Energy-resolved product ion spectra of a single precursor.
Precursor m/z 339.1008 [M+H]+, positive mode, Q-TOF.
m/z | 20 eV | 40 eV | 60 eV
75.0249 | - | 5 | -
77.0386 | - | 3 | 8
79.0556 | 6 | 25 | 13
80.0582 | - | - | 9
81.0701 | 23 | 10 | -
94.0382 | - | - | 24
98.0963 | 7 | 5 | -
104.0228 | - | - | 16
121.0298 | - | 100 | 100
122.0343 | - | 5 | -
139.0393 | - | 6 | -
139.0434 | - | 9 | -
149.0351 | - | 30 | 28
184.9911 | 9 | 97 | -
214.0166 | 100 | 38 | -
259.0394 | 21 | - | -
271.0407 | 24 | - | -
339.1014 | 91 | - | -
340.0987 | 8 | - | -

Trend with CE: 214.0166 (C8H8NO4S+) dominant early, 121.0298 (C7H5O2+) dominant late.
1. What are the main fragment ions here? 259.0394 C9H11N2O5S+, 214.0166 C8H8NO4S+, 184.9911 C7H5O4S+, 121.0298 C7H5O2+, 81.0701 C6H9+, 79.0556 C6H7+
2. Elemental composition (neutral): C15H18N2O5S
3. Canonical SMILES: C12CCN(C(=O)CNS(=O)(=O)c3ccc(C(=O)O)cc3)CC1C2
